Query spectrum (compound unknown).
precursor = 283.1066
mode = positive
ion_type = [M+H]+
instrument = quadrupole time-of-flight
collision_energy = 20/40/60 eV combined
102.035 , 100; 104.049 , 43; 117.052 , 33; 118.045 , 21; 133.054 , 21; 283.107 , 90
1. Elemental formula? C14H13F3N2O
2. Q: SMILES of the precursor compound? N#Cc1cccc(C(=O)N2CCC(C(F)(F)F)CC2)c1
3. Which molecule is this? 3-[4-(trifluoromethyl)piperidine-1-carbonyl]benzonitrile
